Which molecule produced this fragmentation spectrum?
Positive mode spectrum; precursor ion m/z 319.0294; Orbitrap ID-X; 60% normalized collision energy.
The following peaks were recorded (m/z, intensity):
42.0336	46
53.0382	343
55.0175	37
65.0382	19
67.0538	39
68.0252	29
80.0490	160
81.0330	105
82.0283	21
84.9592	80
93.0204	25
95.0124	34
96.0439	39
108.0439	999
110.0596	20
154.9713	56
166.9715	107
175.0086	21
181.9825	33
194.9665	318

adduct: [M+H]+
formula: C15H11ClN2O2S
rdbe: 11
smiles: o1cccc1C(C)=NNC(=O)c1sc2ccccc2c1Cl
